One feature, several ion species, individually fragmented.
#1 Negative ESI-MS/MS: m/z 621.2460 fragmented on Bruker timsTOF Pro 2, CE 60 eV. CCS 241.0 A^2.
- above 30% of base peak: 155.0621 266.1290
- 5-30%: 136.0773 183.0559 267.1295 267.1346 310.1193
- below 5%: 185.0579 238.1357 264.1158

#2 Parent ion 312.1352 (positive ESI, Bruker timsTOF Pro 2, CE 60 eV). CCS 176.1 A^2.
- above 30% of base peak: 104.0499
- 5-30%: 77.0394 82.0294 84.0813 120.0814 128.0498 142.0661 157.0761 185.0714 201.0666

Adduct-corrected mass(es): 311.1266 from 621.2460 as [2M-H]-, 311.1279 from 312.1352 as [M+H]+.
Which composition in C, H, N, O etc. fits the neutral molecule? C17H17N3O3
Major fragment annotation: from the [2M-H]- precursor, 310.1193 C17H16N3O3-, 266.1290 C16H16N3O-, 264.1158 C16H14N3O-, 183.0559 C11H7N2O-, 155.0621 C10H7N2-
Inferred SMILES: C1CCCN(C(=O)c2cnc(-c3ccccc3)nc2)C1C(=O)O
